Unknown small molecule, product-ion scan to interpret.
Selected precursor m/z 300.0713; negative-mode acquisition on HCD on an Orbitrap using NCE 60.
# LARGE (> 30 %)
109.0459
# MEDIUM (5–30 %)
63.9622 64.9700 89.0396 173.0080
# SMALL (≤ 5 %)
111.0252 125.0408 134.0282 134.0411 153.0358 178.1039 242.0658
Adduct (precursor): [M-H]-
Give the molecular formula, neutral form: C13H16FNO4S
What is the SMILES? c1(C)ccc(F)cc1S(=O)(=O)N(CC(=O)O)CC1CC1
